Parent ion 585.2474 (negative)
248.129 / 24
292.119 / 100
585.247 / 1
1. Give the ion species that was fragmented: [2M-H]-
2. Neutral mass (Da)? 293.1263
3. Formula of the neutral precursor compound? C15H19NO5
4. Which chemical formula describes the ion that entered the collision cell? C30H37N2O10-
5. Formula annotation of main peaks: 292.119 C15H18NO5-, 248.129 C14H18NO3-
6. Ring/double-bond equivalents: 7
7. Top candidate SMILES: CCOC1CC(NC(=O)c2ccc(C(=O)O)o2)C12CCC2
8. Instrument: Bruker timsTOF Pro 2
9. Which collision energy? 20 eV
10. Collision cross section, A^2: 245.3
